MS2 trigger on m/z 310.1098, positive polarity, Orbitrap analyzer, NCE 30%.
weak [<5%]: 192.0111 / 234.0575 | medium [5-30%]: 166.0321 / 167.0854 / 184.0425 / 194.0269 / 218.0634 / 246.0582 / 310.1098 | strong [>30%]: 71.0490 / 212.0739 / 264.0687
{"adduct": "[M+H]+", "neutral_mass": "309.1035", "candidate_formulas": "C18H16ClN3 (-2.4 ppm), C15H19NO4S (-3.1 ppm), C7H18ClF2N5O4 (+3.2 ppm), C13H13F2N5O2 (-3.9 ppm), C12H21Cl2N3O2 (+4.7 ppm); 21 CHNOPSFCl formulas within 5 ppm", "formula": "C15H19NO4S", "fragments": "264.0687 C13H14NO3S+; 212.0739 C10H14NO2S+; 71.0490 C4H7O+", "neutral_losses": "C2H6O (ethanol) to 264.0687", "rdbe": "7", "smiles": "c1(NC(=O)C2CCCO2)sc2c(c1C(=O)OCC)CCC2"}
